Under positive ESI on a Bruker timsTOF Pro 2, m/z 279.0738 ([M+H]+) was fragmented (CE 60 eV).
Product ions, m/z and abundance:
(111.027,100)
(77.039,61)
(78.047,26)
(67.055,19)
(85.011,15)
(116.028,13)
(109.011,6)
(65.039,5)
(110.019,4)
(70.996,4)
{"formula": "C12H14N4S2", "smiles": "Cc1nnc(SCCC#N)n1CCc1cccs1"}
